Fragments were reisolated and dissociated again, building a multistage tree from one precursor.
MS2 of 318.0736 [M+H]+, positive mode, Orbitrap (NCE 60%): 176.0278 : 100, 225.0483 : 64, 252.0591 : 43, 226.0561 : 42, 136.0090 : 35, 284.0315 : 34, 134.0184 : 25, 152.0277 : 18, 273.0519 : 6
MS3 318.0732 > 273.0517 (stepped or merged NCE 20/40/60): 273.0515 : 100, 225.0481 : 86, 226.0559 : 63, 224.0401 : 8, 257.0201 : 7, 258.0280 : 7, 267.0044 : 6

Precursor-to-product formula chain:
C15H16N3OS2+ -(CH3NO)-> C14H13N2S2+
{"formula": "C15H15N3OS2", "smiles": "CSc1ccc(C(O)CNc2ncnc3ccsc23)cc1"}
